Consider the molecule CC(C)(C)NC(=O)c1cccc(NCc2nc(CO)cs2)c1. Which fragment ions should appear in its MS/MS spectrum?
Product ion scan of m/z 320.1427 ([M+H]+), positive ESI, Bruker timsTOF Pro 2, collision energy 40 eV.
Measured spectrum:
m/z 85.011, i 5
m/z 85.970, i 8
m/z 86.990, i 5
m/z 92.050, i 8, ann C6H6N+
m/z 98.006, i 22, ann C4H4NS+
m/z 106.065, i 7, ann C7H8N+
m/z 120.045, i 32, ann C7H6NO+
m/z 128.017, i 50, ann C5H6NOS+
m/z 149.072, i 100, ann C8H9N2O+
m/z 150.056, i 25
m/z 201.049, i 9, ann C11H9N2S+
m/z 205.134, i 100, ann C12H17N2O+
m/z 213.089, i 7
m/z 229.044, i 31, ann C12H9N2OS+
m/z 246.071, i 5, ann C12H12N3OS+
m/z 247.054, i 12, ann C12H11N2O2S+
CCS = 175.4
